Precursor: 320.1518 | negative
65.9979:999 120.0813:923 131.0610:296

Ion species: [M-H]-. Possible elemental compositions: C18H19N5O (+0.4 ppm), C10H21ClFN9 (-0.5 ppm), C12H24ClF4N3 (-1.3 ppm), C13H19F4N5 (+4.4 ppm); 13 CHNOPSFCl formulas within 5 ppm. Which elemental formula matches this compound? C18H19N5O. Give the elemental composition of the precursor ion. C18H18N5O-. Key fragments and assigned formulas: 120.0813 C8H10N-. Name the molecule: 5-amino-1-benzyl-N-(3,4-dimethylphenyl)-1H-1,2,3-triazole-4-carboxamide. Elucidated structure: c1c(NC(=O)c2nnn(Cc3ccccc3)c2N)ccc(C)c1C. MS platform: Orbitrap ID-X. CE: 60% (normalized).
